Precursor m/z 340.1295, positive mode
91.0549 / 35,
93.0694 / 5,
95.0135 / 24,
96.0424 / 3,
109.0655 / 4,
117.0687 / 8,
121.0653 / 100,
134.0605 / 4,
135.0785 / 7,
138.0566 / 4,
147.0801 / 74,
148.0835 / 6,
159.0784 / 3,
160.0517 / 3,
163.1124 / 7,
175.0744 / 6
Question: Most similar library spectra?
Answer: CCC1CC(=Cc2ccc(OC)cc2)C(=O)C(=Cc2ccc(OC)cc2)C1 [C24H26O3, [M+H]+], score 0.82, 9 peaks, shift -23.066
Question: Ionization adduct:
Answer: [M+H]+
Question: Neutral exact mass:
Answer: 339.1219
Question: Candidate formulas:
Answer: C18H17N3O4 (+0.9 ppm), C21H16F3N (-3.7 ppm), C19H18FN3S (+4.9 ppm), C13H23F2N3OS2 (-8.4 ppm); 63 CHNOPSFCl formulas within 10 ppm
Question: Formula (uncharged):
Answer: C18H17N3O4
Question: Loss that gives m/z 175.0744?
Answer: C7H7N3O2
Question: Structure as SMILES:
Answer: COc1ccc(C2CC2C(=O)NCc2noc(-c3ccco3)n2)cc1
Question: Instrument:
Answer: Bruker timsTOF Pro 2
Question: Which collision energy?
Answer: 40 eV
Question: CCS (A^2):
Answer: 178.7
